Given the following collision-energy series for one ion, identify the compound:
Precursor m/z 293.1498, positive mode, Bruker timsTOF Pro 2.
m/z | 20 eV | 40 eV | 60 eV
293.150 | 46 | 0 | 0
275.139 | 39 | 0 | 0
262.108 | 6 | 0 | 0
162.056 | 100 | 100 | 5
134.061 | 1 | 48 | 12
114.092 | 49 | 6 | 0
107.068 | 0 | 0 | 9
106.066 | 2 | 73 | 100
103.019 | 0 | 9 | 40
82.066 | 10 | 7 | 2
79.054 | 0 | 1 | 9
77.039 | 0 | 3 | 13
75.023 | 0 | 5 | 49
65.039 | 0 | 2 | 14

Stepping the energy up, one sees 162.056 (C9H8NO2+) lose its lead to 106.066 (C7H8N+).
Question: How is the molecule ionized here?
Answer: [M+H]+
Question: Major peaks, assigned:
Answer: 275.139 C15H19N2O3+; 162.056 C9H8NO2+; 134.061 C8H8NO+; 114.092 C6H12NO+; 106.066 C7H8N+; 103.019 C7H3O+; 82.066 C5H8N+; 77.039 C6H5+
Question: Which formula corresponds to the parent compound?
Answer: C15H20N2O4
Question: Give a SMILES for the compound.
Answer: CNC(=O)c1cccc(C(=O)N2CC(OC)CC2CO)c1
